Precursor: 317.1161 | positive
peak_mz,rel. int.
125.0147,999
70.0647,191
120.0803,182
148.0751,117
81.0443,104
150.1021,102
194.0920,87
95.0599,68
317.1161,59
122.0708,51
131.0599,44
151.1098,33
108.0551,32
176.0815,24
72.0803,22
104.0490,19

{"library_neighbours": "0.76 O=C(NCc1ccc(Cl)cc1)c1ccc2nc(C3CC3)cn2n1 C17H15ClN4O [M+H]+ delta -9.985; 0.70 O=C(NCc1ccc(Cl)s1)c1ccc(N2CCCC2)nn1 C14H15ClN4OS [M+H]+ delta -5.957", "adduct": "[M+H]+", "candidate_formulas": "C16H16F4O2 (+0.6 ppm), C16H17ClN4O (-0.8 ppm), C9H16F4N6S (-1.6 ppm), C21H16O3 (-3.5 ppm); 30 CHNOPSFCl formulas within 5 ppm", "formula": "C16H17ClN4O", "fragments": "150.1021 C8H12N3+; 125.0147 C7H6Cl+; 122.0708 C6H8N3+; 81.0443 C4H5N2+; 70.0647 C4H8N+", "groups": "amide; benzene ring; pyrrolidine; aryl chloride", "smiles": "O=C(NCc1ccccc1Cl)c1ccc(N2CCCC2)nn1", "instrument": "Orbitrap ID-X", "collision_energy": "60% (normalized)"}
